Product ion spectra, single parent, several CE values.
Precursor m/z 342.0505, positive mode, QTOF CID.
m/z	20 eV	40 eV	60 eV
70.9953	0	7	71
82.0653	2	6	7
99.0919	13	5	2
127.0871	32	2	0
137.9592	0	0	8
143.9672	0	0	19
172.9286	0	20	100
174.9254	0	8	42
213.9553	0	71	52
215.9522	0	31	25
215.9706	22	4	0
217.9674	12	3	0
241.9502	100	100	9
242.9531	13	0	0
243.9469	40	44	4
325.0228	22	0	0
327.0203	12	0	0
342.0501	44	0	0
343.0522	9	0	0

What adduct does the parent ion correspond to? [M+H]+. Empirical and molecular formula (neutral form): C14H16ClN3OS2. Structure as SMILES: Cc1nc(-c2ccc(Cl)s2)sc1C(=O)N1CCCC(N)C1.
